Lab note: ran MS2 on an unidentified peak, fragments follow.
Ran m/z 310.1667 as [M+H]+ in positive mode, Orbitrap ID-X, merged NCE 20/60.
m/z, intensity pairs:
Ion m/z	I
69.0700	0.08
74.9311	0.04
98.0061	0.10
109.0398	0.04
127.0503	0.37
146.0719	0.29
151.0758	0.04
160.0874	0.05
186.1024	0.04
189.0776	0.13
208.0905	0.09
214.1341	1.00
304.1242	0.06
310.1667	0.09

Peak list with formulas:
214.1341 C13H16N3+; 186.1024 C11H12N3+; 160.0874 C9H10N3+; 146.0719 C8H8N3+; 109.0398 C5H5N2O+; 69.0700 C5H9+
Write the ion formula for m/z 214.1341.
C13H16N3+
The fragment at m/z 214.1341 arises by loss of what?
C4H4N2O
What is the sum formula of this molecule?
C17H19N5O
Structure, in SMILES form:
Cc1ccc(C#N)c(N2CCC(COc3ncccn3)CC2)n1
Putative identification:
6-methyl-2-{4-[(pyrimidin-2-yloxy)methyl]piperidin-1-yl}pyridine-3-carbonitrile
